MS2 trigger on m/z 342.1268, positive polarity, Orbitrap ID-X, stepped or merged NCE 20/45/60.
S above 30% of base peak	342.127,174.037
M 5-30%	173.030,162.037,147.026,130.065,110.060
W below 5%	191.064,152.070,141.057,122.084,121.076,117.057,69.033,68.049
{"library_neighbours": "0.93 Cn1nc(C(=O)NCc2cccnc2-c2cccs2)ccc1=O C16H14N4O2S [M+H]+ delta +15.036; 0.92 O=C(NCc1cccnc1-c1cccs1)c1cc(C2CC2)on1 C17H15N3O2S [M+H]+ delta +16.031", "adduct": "[M+H]+", "candidate_formulas": "C18H19N3O2S (-0.8 ppm), C12H22Cl2FN5O (+2.9 ppm), C11H16FN9OS (+3.7 ppm); 33 CHNOPSFCl formulas within 5 ppm", "formula": "C18H19N3O2S", "smiles": "Cc1noc(C)c1CCC(=O)NCc1cccnc1-c1cccs1"}
